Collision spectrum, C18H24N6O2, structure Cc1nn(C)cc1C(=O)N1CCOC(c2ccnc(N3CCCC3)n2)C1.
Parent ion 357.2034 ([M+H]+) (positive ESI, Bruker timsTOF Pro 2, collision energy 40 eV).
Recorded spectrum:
dominant, above 30% of base peak: m/z 123.0558,166.0981,192.1136
intermediate, 5-30%: m/z 150.0669
minor, below 5%: m/z 190.0983
